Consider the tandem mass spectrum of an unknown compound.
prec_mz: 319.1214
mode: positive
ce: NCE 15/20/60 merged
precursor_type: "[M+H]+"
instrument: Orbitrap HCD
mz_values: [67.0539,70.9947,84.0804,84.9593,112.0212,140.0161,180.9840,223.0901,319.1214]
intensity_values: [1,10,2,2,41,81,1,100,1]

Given [M+H]+, one obtains M = 319.1214 - 1.0073 = 318.1141 Da.
Only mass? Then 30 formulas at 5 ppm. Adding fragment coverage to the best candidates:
C10H19ClN8S -0.2 ppm, 65%
C15H18N4O2S -2.9 ppm, 99%
C8H23N4O5PS +4.5 ppm, 48%
Fragments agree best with C15H18N4O2S, which has 9 rings plus double bonds and a -2.9 ppm error.
Diagnostic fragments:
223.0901 C11H15N2OS+, loss of C4H4N2O
140.0161 C6H6NOS+, loss of C9H13N3O
112.0212 C5H6NS+, loss of C10H13N3O2
Fragment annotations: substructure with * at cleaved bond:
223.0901 *C1CCCN(C(=O)c2sc(C)nc2C)C1
140.0161 *C(=O)c1sc(C)nc1C
112.0212 *c1sc(C)nc1C
What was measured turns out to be Cc1nc(C)c(C(=O)N2CCCC(Oc3cccnn3)C2)s1, i.e. C15H18N4O2S.
